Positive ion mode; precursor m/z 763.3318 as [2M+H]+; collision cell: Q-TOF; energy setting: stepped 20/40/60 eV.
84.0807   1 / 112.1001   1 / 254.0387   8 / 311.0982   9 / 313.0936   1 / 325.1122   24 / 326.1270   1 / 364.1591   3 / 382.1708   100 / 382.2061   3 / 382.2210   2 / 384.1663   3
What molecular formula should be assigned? C20H23N5OS. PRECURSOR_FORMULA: C40H47N10O2S2+. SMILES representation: N1(C)CC(C)N(C(=O)c2csc(-c3cnn(-c4ccccc4)c3)n2)CC1C. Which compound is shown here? 1,2,5-trimethyl-4-[2-(1-phenyl-1H-pyrazol-4-yl)-1,3-thiazole-4-carbonyl]piperazine.
